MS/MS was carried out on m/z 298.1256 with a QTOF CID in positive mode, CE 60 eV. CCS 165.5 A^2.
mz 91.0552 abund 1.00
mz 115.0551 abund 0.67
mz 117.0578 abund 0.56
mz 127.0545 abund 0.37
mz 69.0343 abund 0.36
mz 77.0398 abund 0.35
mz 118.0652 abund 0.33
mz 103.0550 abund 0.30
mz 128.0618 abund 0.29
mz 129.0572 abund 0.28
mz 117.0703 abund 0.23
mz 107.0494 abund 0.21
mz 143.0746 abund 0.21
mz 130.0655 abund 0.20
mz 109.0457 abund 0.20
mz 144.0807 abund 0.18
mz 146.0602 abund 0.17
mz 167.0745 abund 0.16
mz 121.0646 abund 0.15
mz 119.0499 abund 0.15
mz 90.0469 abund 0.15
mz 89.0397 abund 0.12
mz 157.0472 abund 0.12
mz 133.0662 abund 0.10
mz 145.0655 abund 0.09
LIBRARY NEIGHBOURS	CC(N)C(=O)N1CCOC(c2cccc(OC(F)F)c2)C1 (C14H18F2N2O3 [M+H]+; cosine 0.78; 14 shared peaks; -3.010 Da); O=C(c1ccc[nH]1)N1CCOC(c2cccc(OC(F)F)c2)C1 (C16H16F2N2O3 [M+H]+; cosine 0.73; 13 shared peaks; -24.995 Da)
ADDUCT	[M+H]+
FORMULA	C15H17F2NO3
GROUPS	amide; benzene ring; morpholine
SMILES	O=C(C1CC1)N1CCOC(c2cccc(OC(F)F)c2)C1
